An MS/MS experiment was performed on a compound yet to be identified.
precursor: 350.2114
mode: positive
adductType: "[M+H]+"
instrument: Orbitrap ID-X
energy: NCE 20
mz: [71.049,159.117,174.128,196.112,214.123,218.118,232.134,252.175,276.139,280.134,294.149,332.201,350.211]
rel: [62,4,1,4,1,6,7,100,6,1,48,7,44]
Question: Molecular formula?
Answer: C23H27NO2
Question: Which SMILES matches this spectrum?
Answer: CC1(c2ccccc2)CC(C)(C)N(C(=O)C2CCCO2)c2ccccc21
